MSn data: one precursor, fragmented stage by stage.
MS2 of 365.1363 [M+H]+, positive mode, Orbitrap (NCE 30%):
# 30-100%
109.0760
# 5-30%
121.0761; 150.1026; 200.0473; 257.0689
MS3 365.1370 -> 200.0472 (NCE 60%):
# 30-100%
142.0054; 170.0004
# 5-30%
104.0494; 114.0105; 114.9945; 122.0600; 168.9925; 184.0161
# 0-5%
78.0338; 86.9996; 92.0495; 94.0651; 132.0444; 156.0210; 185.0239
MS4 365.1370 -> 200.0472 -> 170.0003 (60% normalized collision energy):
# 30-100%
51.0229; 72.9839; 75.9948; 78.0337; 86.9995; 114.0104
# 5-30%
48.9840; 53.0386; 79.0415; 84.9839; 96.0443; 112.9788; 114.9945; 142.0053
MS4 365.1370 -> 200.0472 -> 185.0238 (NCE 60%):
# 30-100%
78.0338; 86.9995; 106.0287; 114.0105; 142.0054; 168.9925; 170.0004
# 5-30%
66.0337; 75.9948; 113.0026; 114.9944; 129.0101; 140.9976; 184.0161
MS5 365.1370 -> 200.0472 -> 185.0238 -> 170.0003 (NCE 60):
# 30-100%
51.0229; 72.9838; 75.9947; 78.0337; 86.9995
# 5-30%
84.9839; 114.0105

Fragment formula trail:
C17H22ClN4O3+ -(C8H11N3O)-> C9H11ClNO2+ -(C2H6)-> C7H5ClNO2+
C17H22ClN4O3+ -(C8H11N3O)-> C9H11ClNO2+ -(CH3)-> C8H8ClNO2+ -(CH3)-> C7H5ClNO2+
Deduce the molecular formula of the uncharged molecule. C17H21ClN4O3
Structure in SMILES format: COc1cc(OC)c(NC(=O)CN2CCc3c(ncn3C)C2)cc1Cl
